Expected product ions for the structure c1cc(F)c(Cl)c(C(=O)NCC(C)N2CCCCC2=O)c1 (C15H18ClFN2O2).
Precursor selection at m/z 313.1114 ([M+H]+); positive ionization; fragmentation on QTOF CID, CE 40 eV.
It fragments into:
1) 214.044 : 5% = C10H10ClFNO+
2) 156.986 : 61% = C7H3ClFO+
3) 140.107 : 100% = C8H14NO+
4) 139.124 : 10% = C8H15N2+
5) 128.990 : 4% = C6H3ClF+
6) 112.113 : 13% = C7H14N+
7) 100.076 : 3% = C5H10NO+
8) 96.081 : 2% = C6H10N+
9) 82.066 : 5% = C5H8N+
Ion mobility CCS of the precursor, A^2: 168.9
